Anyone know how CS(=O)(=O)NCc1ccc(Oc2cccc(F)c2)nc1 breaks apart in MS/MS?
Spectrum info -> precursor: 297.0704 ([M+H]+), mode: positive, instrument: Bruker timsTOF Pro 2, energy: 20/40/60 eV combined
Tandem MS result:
78.034, 89; 112.032, 66; 123.056, 267; 161.064, 87; 189.059, 290; 202.067, 89; 217.078, 298; 297.071, 1000
